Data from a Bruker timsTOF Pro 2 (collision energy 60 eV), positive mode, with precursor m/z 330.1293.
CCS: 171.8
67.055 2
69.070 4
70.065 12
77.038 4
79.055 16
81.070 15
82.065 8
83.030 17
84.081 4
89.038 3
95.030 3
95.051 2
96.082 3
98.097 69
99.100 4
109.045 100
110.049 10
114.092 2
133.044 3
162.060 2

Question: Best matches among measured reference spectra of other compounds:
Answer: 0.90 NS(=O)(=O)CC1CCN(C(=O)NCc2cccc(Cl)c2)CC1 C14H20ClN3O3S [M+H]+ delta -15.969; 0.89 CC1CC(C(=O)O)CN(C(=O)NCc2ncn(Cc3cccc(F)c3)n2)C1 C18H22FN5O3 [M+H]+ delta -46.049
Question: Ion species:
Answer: [M+H]+
Question: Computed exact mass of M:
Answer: 329.1209
Question: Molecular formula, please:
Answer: C14H20FN3O3S
Question: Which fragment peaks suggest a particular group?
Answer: 109.045 = fluorobenzyl; 84.081 = tetrahydropyridinium (piperidine type); 77.038 = phenyl
Question: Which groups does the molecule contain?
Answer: sulfonamide, urea, benzene ring, piperidine, aryl fluoride
Question: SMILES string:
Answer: c1(CNC(=O)N2CCC(CS(N)(=O)=O)CC2)cccc(F)c1
